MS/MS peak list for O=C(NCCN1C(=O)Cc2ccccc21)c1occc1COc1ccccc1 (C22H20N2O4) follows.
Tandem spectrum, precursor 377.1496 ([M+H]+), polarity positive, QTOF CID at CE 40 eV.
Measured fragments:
| m/z | rel. int. | ion |
|---|---|---|
| 91.055 | 34 | C7H7+ |
| 117.058 | 50 | C8H7N+ |
| 132.081 | 598 | C9H10N+ |
| 145.065 | 31 | C10H9O+ |
| 160.076 | 999 | C10H10NO+ |
| 173.060 | 53 | C11H9O2+ |
| 175.087 | 26 | C10H11N2O+ |
| 201.055 | 35 | C12H9O3+ |
| 238.087 | 35 | C15H12NO2+ |
| 266.082 | 42 | C16H12NO3+ |
